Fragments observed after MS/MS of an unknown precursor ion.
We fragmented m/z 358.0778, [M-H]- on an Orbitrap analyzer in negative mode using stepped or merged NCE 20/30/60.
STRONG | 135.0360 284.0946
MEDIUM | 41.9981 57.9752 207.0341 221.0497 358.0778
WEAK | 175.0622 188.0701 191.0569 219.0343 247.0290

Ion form [M-H]-; neutral M computed as 358.0778 + 1.0073 = 359.0851.
53 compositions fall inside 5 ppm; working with C16H14FN5O2S (-0.4 ppm; RDBE 12).
Peak-by-peak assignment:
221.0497 C9H9N4OS-, loss of C7H4FNO
207.0341 C8H7N4OS-, loss of C8H6FNO
57.9752 CNS-, loss of C15H13FN4O2
41.9981 CNO-, loss of C15H13FN4OS; cyanate
Interpreted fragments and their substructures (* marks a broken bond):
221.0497 *CSc1nc2nc(C)c(C)nc2c(=O)[nH]1
207.0341 *Sc1nc2nc(C)c(C)nc2c(=O)[nH]1
This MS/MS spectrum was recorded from Cc1nc2nc(SCC(=O)Nc3ccc(F)cc3)[nH]c(=O)c2nc1C, which has the formula C16H14FN5O2S.
